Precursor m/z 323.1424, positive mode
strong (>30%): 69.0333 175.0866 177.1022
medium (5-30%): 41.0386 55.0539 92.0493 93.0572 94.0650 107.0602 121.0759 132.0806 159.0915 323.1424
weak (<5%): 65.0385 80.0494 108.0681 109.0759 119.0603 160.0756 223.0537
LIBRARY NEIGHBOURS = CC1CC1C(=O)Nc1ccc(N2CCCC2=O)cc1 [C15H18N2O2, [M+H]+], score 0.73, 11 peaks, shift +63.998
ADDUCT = [M+H]+
NEUTRAL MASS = 322.1351
FORMULA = C16H22N2O3S
FRAGMENTS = 177.1022 C10H13N2O+, 175.0866 C10H11N2O+, 132.0806 C9H10N+, 121.0759 C7H9N2+, 107.0602 C6H7N2+, 93.0572 C6H7N+, 69.0333 C4H5O+, 41.0386 C3H5+
NAME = N-[4-(2-oxopyrrolidin-1-yl)phenyl]cyclohexanesulfonamide
SMILES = C1CCCCC1S(=O)(=O)Nc1ccc(N2CCCC2=O)cc1
INSTRUMENT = Orbitrap ID-X, MSn scans merged into one pseudo-MS2
COLLISION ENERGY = stepped or merged NCE 20/30/40/60
